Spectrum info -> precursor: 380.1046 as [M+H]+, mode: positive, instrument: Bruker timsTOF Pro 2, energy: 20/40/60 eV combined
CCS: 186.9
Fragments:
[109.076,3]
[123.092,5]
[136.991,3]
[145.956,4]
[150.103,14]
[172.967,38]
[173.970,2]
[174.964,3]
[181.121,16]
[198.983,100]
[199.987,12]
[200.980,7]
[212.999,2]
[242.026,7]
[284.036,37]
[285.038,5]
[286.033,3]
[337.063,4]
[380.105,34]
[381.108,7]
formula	C17H19Cl2N5O
smiles	c1(Cl)cc(Cl)c2nc(CN3CCOCC3c3c(C)n[nH]c3C)cn2c1
